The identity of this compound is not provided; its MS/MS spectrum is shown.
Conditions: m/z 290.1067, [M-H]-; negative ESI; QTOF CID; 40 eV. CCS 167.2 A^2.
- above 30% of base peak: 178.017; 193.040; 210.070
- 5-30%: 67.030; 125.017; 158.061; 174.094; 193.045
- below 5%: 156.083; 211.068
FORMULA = C15H18ClN3O
GROUPS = amide; benzene ring; pyrazole; aryl chloride
SMILES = CC(C)(Cc1cccc(Cl)c1)C(=O)NCc1cc[nH]n1
